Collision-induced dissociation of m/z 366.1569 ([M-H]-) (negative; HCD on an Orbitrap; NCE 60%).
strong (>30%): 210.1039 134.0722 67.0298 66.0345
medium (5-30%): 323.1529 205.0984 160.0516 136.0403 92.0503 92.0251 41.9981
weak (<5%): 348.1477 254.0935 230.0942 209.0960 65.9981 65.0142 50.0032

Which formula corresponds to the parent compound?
C19H21N5O3
Suggested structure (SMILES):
Nc1nc(C2CC2)ncc1C(=O)Nc1cccc(C(=O)N2CCOCC2)c1
